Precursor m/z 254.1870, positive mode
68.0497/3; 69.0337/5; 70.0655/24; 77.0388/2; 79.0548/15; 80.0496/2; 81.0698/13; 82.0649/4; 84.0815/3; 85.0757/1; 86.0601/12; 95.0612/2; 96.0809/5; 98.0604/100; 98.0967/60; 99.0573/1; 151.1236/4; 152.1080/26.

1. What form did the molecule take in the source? [M+H]+
2. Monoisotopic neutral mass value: 253.1790
3. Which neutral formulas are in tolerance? C10H24FN3O3 (-1.8 ppm), C13H23N3O2 (+2.8 ppm), C8H24ClN7 (+6.1 ppm)
4. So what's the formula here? C13H23N3O2
5. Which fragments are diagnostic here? 70.0655 = pyrrolinium (proline/pyrrolidine immonium)
6. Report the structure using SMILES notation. C1CCCC(CN)N1C(=O)CCN1CCCC1=O
7. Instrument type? Bruker timsTOF Pro 2
8. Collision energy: 60 eV
9. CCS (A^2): 155.7
